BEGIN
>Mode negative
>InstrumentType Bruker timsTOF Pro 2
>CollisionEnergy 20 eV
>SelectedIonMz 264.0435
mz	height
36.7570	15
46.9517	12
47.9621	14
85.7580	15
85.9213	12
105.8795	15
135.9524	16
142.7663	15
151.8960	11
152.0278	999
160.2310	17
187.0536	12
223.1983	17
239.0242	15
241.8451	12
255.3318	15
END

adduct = [M-H]-
neutral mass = 265.0506
formula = C13H12ClNO3
fragments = 152.0278 C8H7ClN-
smiles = O=C(O)C1(C(=O)N2CCc3c(Cl)cccc32)CC1
